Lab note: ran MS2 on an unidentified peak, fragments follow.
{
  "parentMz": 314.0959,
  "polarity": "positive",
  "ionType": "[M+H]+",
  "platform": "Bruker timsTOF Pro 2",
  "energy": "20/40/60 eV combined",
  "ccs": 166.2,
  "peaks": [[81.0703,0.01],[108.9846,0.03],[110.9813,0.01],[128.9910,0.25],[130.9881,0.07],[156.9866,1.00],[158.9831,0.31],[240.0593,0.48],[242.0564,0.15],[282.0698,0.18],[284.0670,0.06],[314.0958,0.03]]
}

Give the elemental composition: C15H17ClFNO3
Deduced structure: C(C(=O)OC)C1CCCCN1C(=O)c1cc(Cl)ccc1F
